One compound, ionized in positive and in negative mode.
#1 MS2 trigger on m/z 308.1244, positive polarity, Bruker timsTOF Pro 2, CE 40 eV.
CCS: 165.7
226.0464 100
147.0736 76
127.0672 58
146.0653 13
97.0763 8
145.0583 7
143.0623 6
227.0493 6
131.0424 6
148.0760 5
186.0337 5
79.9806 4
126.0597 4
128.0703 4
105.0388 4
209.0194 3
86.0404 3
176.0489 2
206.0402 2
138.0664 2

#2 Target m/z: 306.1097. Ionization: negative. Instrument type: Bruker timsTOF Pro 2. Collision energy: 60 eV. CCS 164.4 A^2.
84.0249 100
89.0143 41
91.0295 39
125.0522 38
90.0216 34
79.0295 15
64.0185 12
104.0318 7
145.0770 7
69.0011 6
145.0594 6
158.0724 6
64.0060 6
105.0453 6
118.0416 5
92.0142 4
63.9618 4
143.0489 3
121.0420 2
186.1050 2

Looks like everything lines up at 307.1171 from 308.1244 as [M+H]+; 307.1170 from 306.1097 as [M-H]- neutral.
1. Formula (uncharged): C12H19F2N3O2S
2. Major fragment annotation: from the [M-H]- precursor, 145.0594 C6H7F2N2-; 125.0522 C6H6FN2-; 105.0453 C6H5N2-; 91.0295 C5H3N2-; 63.9618 O2S-
3. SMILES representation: CCC1(CNS(=O)(=O)c2c(C(F)F)c(C)nn2C)CC1
